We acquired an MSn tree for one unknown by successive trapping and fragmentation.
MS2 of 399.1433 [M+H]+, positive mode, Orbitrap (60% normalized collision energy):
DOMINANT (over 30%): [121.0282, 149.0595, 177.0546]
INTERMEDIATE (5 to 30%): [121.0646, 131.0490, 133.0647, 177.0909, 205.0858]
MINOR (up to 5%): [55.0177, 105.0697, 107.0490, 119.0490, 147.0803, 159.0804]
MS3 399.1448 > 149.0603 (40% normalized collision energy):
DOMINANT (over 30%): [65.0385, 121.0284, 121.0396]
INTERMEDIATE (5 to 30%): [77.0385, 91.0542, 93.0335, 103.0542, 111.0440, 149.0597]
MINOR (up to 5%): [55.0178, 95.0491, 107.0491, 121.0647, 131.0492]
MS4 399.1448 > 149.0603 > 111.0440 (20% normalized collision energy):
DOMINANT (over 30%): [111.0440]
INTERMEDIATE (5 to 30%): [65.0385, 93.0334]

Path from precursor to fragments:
C22H23O7+ -(C13H14O5)-> C9H9O2+ -(C3H2)-> C6H7O2+
- What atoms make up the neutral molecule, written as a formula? C22H22O7
- What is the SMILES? CCOc1ccc(C(=O)CCC(=O)OCC(=O)c2ccc3c(c2)OCCO3)cc1
- Proposed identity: 2-(2,3-dihydro-1,4-benzodioxin-6-yl)-2-oxoethyl 4-(4-ethoxyphenyl)-4-oxobutanoate
